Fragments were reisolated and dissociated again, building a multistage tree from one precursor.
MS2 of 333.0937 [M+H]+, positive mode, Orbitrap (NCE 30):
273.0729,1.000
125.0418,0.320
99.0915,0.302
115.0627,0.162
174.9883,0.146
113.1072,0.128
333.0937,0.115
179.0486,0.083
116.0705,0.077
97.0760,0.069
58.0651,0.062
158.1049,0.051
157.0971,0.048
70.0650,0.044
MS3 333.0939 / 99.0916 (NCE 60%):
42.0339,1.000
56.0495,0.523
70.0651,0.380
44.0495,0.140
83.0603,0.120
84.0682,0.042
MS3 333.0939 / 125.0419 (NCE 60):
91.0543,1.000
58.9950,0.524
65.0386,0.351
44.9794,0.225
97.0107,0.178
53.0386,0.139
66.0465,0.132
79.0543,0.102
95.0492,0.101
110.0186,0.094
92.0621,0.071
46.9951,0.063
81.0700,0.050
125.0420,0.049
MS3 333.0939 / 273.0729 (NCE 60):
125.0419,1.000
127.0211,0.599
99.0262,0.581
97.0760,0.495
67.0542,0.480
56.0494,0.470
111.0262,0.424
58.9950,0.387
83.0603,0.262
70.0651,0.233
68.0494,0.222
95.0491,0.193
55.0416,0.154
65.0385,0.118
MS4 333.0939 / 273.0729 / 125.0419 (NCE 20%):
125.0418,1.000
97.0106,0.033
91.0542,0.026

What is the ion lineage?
C13H21N2O4S2+, minus C8H10O4S2 gives C5H11N2+
C13H21N2O4S2+, minus C2H4O2 gives C11H17N2O2S2+
{"formula": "C13H20N2O4S2", "smiles": "Cc1cc(C)c(S(=O)(=O)N2CCN(CCC(=O)O)CC2)s1"}
